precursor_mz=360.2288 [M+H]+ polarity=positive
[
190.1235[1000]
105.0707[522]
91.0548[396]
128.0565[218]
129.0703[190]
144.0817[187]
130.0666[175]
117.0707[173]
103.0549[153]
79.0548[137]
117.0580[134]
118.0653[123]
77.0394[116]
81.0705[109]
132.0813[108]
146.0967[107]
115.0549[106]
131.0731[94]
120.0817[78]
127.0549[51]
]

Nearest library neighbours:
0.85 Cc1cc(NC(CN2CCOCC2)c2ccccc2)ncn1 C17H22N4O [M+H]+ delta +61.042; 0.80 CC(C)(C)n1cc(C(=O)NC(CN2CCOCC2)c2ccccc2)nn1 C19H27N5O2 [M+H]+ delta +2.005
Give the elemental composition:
C20H29N3O3
Note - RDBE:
8
Compound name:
N-[2-(morpholin-4-yl)-1-phenylethyl]-7-oxa-2-azaspiro[3.5]nonane-2-carboxamide
Please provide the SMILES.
O=C(NC(CN1CCOCC1)c1ccccc1)N1CC2(CCOCC2)C1
Which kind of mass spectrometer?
Bruker timsTOF Pro 2
CE:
60 eV
Collision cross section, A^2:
195.6
